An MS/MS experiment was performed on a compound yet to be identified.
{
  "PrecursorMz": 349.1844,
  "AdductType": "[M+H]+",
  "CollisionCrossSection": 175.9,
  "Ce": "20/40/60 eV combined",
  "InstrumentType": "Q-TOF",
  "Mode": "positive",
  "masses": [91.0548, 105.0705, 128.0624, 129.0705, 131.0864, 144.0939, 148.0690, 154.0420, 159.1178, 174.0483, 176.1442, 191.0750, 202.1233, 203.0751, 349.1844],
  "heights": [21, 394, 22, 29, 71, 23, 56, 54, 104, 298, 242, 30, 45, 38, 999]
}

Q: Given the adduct [M+H]+, what is the neutral mass? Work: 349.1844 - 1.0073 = 348.1771 Da.
Formula: C18H22F2N4O, +2.7 ppm, RDBE 9 (one of 42 candidates at 10 ppm).
Fragments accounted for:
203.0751 C7H9F2N4O+, loss of C11H14
202.1233 C13H16NO+, loss of C5H7F2N3
174.0483 C6H6F2N3O+, loss of C12H17N
154.0420 C6H5FN3O+, loss of C12H18FN
148.0690 C5H8F2N3+, loss of C13H15NO
Substructure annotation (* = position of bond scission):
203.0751 *CN(*)C(=O)Nc1ccn(CC(F)F)n1
202.1233 *C(=O)N1CCCC1Cc1ccccc1C
174.0483 *C(=O)Nc1ccn(CC(F)F)n1
148.0690 *Nc1ccn(CC(F)F)n1
The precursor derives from N-[1-(2,2-difluoroethyl)-1H-pyrazol-3-yl]-2-[(2-methylphenyl)methyl]pyrrolidine-1-carboxamide (C18H22F2N4O), SMILES Cc1ccccc1CC1CCCN1C(=O)Nc1ccn(CC(F)F)n1.
